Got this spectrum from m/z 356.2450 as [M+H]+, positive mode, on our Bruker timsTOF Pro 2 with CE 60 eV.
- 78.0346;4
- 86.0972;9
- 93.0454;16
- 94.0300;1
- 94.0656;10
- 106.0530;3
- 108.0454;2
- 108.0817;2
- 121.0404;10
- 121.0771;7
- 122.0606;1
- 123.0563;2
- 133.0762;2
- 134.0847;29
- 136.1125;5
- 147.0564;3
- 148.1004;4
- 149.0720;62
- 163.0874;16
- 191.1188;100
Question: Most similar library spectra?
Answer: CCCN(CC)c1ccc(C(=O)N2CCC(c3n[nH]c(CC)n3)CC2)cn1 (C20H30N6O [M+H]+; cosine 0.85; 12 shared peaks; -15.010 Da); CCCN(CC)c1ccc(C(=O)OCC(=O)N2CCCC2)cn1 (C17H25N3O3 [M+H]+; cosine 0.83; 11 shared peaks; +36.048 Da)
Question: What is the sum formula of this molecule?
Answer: C20H29N5O
Question: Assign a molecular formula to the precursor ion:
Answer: C20H30N5O+
Question: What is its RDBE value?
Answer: 9
Question: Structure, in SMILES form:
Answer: N1(C(=O)c2ccc(N(CC)CCC)nc2)CCCC(c2nccn2C)C1
